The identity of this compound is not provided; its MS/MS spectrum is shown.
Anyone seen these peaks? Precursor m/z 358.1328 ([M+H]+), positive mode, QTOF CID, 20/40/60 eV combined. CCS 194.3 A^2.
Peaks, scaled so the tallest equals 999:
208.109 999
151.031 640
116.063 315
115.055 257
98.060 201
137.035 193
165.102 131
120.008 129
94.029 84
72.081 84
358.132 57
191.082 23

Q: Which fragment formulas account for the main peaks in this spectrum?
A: 208.109 C10H14N3O2+, 151.031 C9H8Cl+, 116.063 C9H8+, 115.055 C9H7+, 98.060 C5H8NO+
Q: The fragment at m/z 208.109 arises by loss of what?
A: C9H7Cl
Q: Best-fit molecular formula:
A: C19H20ClN3O2
Q: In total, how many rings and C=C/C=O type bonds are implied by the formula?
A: 11
Q: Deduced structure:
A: O=C(NC1CCc2c(Cl)cccc21)c1c[nH]c(C(=O)N2CCCC2)c1
Q: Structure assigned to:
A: N-(4-chloro-2,3-dihydro-1H-inden-1-yl)-5-(pyrrolidine-1-carbonyl)-1H-pyrrole-3-carboxamide
